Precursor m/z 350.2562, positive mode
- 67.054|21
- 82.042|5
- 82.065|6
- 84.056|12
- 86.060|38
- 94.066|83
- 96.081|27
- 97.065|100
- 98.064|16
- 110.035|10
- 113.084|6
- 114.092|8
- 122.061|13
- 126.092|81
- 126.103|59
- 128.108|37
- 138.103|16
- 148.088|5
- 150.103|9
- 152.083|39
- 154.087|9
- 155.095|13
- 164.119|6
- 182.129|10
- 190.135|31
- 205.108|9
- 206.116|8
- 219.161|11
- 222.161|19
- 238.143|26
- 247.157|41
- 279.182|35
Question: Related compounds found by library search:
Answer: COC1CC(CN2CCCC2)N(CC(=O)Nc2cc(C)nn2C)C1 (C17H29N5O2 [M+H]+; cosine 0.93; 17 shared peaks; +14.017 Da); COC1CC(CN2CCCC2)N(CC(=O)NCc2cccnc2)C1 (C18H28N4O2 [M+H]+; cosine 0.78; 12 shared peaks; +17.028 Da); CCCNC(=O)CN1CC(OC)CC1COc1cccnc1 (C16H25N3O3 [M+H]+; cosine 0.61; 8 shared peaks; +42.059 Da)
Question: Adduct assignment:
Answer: [M+H]+
Question: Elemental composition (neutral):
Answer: C18H31N5O2
Question: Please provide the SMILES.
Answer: C1CCCN1CC1CC(OC)CN1CC(=O)N=c1cc[nH]n1CCC
Question: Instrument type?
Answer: Bruker timsTOF Pro 2
Question: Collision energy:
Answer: 40 eV
Question: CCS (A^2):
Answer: 187.5
